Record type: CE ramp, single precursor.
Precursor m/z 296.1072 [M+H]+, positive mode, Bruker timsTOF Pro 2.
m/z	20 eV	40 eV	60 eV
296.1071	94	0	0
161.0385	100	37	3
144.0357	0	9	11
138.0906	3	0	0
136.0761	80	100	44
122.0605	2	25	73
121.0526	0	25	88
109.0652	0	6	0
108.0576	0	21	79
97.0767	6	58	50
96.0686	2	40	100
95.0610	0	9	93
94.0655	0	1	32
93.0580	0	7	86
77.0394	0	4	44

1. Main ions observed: 136.0761 C8H10NO+, 122.0605 C7H8NO+, 121.0526 C7H7NO+, 97.0767 C5H9N2+, 96.0686 C5H8N2+, 95.0610 C5H7N2+, 94.0655 C6H8N+, 93.0580 C6H7N+
2. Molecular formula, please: C13H17N3O3S
3. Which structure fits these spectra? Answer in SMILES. COc1ccc(N(C)S(=O)(=O)c2c(C)n[nH]c2C)cc1
